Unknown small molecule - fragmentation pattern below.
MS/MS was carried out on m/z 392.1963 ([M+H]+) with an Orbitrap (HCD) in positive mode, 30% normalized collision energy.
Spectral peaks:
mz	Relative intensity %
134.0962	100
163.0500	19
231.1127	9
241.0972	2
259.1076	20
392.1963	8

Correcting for [M+H]+, the parent compound comes out at 392.1963 - 1.0073 = 391.1890 Da.
We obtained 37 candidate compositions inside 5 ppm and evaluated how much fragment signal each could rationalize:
C18H26ClN7O +0.7 ppm, 100%
C17H26N7O2P +1.2 ppm, 100%
C23H25N3O3 -1.5 ppm, 100%
Candidate C23H25N3O3 preferred (-1.5 ppm, RDBE 13); candidates such as C18H26ClN7O achieve the same coverage only with more heteroatom kinds.
The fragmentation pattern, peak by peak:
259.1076 C14H15N2O3+, loss of C9H11N
231.1127 C13H15N2O2+, loss of C10H11NO
163.0500 C8H7N2O2+, loss of C15H19NO
134.0962 C9H12N+, loss of C14H14N2O3
Q: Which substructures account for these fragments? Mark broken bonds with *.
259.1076 *C(=O)CCCCCn1c(=O)[nH]c2ccccc2c1=O
231.1127 *CCCCCn1c(=O)[nH]c2ccccc2c1=O
163.0500 *n1c(=O)[nH]c2ccccc2c1=O
134.0962 *N1CCc2ccccc2C1
Everything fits C1CN(C(=O)CCCCCn2c(=O)[nH]c3ccccc3c2=O)Cc2ccccc21, a C23H25N3O3 molecule.
